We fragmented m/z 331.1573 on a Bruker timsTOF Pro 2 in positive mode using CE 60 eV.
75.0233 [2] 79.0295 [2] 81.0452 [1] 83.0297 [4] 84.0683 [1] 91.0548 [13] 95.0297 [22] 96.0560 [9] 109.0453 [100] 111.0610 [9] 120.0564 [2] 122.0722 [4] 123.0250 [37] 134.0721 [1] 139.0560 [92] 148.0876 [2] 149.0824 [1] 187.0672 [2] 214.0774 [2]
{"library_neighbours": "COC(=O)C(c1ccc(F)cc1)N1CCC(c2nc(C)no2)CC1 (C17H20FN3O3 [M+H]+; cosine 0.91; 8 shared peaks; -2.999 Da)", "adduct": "[M+H]+", "formula": "C17H19FN4O2", "fragments": "139.0560 C8H8FO+, 123.0250 C7H4FO+, 111.0610 C7H8F+, 109.0453 C7H6F+, 96.0560 C4H6N3+, 95.0297 C6H4F+, 91.0548 C7H7+", "diagnostic_ions": "109.0453 = fluorobenzyl; 91.0548 = benzyl/tropylium", "smiles": "c1cncc(N2CCN(C(C(=O)OC)c3ccc(F)cc3)CC2)n1", "name": "methyl 2-(4-fluorophenyl)-2-[4-(pyrazin-2-yl)piperazin-1-yl]acetate"}
